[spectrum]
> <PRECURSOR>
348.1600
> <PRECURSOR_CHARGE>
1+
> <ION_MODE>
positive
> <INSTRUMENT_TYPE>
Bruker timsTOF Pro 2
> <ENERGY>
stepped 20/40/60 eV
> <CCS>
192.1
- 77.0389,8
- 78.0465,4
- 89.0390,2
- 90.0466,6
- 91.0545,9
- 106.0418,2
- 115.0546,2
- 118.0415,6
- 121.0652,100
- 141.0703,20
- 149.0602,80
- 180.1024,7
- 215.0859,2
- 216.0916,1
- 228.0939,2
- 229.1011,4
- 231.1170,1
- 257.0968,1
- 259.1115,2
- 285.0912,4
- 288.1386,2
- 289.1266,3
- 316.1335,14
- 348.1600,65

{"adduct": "[M+H]+", "formula": "C22H21NO3", "precursor_ion": "C22H22NO3+", "diagnostic_ions": "91.0545 = benzyl/tropylium, 77.0389 = phenyl", "groups": "ester; amide; methoxy; benzene ring", "smiles": "COC(=O)c1ccc(CN(C)C(=O)Cc2ccc3ccccc3c2)cc1"}
